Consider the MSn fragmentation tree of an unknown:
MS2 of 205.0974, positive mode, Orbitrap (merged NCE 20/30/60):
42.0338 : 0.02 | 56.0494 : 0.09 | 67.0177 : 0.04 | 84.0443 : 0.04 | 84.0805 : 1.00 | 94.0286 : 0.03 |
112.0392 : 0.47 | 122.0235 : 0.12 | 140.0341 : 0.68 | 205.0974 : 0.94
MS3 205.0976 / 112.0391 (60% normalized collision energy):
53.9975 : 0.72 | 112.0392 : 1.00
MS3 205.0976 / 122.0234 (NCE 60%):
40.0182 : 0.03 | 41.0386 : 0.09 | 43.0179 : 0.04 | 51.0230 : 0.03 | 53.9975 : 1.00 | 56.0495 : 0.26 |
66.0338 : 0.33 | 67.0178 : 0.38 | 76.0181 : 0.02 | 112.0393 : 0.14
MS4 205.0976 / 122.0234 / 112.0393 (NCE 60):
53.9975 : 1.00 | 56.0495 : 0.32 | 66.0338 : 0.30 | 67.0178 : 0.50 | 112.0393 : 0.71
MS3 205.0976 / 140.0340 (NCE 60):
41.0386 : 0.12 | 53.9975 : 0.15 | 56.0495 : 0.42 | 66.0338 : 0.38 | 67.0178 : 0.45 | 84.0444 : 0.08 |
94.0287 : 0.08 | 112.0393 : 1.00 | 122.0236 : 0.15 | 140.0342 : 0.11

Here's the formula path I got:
C11H13N2O2+, minus C6H7N gives C5H6NO2+
C11H13N2O2+, minus C5H9N gives C6H4NO2+
How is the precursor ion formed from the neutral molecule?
[M+H]+
Molecular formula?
C11H12N2O2
What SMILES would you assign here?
O1CC2CCCN2C(=O)c2cccnc21
